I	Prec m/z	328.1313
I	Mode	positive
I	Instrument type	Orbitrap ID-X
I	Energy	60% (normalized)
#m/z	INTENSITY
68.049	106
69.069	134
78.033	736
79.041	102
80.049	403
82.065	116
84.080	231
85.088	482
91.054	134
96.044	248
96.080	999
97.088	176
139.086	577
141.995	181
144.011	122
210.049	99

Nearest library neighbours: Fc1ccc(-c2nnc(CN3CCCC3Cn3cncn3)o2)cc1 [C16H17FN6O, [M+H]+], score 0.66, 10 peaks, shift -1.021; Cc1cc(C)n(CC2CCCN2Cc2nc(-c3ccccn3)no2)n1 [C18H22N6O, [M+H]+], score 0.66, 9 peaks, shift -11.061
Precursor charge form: [M+H]+
Which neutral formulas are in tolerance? C16H22ClNO4 (+0.9 ppm), C14H24ClF2NOS (+1.5 ppm), C14H18FN3O5 (+3.0 ppm), C17H18ClN5 (-3.2 ppm), C14H21N3O4S (-3.8 ppm); 24 CHNOPSFCl formulas within 5 ppm
Molecular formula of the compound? C14H21N3O4S
For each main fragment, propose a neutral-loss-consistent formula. 141.995 C5H4NO2S+, 139.086 C7H11N2O+, 96.080 C6H10N+, 96.044 C5H6NO+, 85.088 C5H11N+, 84.080 C5H10N+, 80.049 C5H6N+, 78.033 C5H4N+
Q: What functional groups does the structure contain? sulfonamide; carbamate; pyridine; piperidine
Which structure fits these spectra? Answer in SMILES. CCOC(=O)NCC1CCN(S(=O)(=O)c2cccnc2)CC1
